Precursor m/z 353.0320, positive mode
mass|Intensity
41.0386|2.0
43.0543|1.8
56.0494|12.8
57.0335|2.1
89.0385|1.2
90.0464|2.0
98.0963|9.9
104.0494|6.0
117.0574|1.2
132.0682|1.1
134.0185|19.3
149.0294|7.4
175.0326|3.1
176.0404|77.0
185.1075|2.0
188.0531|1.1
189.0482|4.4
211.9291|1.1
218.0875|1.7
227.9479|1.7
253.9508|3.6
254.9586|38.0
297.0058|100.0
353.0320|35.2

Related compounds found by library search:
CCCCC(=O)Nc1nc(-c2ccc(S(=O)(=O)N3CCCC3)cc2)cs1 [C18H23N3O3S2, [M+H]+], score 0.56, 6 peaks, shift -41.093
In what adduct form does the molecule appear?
[M+H]+
Anyone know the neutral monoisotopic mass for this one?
352.0245
Empirical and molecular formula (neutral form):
C15H17BrN2OS
Library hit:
N-[4-(3-bromophenyl)-1,3-thiazol-2-yl]-N-propylpropanamide
Structure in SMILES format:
CCCN(C(=O)CC)c1nc(-c2cccc(Br)c2)cs1
Instrument:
Orbitrap ID-X, MSn scans merged into one pseudo-MS2
Energy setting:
stepped or merged NCE 20/30/40/60
